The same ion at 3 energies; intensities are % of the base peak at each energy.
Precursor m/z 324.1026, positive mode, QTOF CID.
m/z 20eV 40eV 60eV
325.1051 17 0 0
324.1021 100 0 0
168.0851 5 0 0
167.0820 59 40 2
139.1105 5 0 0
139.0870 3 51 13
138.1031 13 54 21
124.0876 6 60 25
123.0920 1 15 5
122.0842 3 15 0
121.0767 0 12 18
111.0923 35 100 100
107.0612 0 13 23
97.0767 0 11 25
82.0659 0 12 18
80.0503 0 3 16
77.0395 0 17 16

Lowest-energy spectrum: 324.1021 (C14H18N3O4S+) on top. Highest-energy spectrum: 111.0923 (C6H11N2+) on top.
Adduct	[M+H]+
Formula	C14H17N3O4S
Smiles	Cc1nn(C)c(C)c1C(NS(=O)(=O)c1ccccc1)C(=O)O
